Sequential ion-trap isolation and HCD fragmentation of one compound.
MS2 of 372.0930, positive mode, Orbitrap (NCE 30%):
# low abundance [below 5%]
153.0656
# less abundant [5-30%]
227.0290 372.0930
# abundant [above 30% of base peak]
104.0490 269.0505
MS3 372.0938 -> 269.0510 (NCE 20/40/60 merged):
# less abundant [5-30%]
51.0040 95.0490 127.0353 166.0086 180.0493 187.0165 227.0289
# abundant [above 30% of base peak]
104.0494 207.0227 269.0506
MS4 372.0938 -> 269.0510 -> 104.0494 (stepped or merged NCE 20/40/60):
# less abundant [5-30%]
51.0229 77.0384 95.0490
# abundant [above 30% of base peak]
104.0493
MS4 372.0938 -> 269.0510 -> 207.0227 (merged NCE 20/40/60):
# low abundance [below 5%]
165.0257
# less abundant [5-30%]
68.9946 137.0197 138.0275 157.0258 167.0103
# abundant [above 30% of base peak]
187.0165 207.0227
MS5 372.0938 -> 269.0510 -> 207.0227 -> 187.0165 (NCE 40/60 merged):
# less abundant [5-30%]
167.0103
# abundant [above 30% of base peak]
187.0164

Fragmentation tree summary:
C17H12F6N3+ -(C7H5N)-> C10H7F6N2+ -(C3HF6N)-> C7H6N+
Which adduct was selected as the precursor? [M+H]+
Which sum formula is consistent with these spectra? C17H11F6N3
How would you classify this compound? 1,3,5-triazines
What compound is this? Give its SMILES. C1(c2ccccc2)=NC(C(F)(F)F)(C(F)(F)F)N=C(c2ccccc2)N1
